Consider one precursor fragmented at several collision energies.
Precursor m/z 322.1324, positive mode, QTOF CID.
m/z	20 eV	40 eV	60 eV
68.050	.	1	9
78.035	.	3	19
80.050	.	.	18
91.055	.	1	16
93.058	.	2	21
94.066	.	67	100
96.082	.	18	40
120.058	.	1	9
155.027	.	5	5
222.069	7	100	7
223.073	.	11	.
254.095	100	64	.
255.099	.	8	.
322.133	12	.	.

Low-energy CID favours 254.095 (C13H17ClNO2+), whereas high-energy CID favours 94.066 (C6H8N+).
{"adduct": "[M+H]+", "fragments": "254.095 C13H17ClNO2+, 222.069 C12H13ClNO+, 96.082 C6H10N+, 94.066 C6H8N+, 93.058 C6H7N+, 91.055 C7H7+, 80.050 C5H6N+, 78.035 C5H4N+", "formula": "C16H20ClN3O2", "smiles": "COC1CC(c2ncc[nH]2)N(CCOc2ccccc2Cl)C1"}
